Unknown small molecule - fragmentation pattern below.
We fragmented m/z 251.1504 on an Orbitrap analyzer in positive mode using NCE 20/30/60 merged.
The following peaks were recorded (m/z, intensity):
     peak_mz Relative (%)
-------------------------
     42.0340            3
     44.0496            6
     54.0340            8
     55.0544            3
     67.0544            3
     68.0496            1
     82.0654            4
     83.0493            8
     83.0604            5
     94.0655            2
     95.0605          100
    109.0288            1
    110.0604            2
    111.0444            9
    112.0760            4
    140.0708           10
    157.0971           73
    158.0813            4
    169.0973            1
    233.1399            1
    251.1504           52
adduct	[M+H]+
neutral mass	250.1430
formula	C12H18N4O2
rdbe	6
smiles	C(NC(=O)C12CNCC1COC2)c1nc[nH]c1C
